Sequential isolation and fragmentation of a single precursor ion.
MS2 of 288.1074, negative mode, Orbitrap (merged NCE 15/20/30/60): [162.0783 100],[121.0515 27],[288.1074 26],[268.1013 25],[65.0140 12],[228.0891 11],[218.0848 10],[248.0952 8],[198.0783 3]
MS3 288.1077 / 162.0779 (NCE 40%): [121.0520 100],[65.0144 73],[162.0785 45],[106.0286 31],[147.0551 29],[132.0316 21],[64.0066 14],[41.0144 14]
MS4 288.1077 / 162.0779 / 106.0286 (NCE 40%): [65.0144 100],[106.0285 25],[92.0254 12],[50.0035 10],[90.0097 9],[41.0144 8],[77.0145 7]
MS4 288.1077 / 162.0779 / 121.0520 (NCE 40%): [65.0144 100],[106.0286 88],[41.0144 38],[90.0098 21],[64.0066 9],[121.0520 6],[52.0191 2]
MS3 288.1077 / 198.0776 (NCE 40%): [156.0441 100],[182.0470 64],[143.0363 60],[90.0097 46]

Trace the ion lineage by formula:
C11H13F3N5O-, minus C4H5F3O gives C7H8N5-, minus C2H3N gives C5H5N4-
Which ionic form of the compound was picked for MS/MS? [M-H]-. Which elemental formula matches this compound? C11H14F3N5O. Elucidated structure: Cc1nc(NC(CO)CC(F)(F)F)c2cnn(C)c2n1.
